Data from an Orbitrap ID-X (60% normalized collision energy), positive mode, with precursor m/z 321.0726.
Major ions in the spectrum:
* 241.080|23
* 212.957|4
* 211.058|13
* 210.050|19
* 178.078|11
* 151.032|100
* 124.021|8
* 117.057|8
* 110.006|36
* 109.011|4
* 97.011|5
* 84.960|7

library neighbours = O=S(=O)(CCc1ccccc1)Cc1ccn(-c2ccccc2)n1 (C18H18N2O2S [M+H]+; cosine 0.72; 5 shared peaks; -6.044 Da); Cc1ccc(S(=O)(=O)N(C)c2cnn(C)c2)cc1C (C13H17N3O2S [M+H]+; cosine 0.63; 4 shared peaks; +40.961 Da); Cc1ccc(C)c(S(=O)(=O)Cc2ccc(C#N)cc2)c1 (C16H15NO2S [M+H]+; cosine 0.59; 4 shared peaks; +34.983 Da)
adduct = [M+H]+
candidate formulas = C15H16N2O2S2 (0.0 ppm), C13H10F2N6S (-0.8 ppm), C12H20ClF3S2 (+1.9 ppm), C8H13FN8OS2 (+4.8 ppm); 44 CHNOPSFCl formulas within 5 ppm
formula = C15H16N2O2S2
precursor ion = C15H17N2O2S2+
fragments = 241.080 C14H13N2S+; 211.058 C14H11S+; 210.050 C14H10S+; 151.032 C7H7N2S+; 110.006 C5H4NS+
smiles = Cc1ccccc1C1CC(c2cccs2)=NN1S(C)(=O)=O
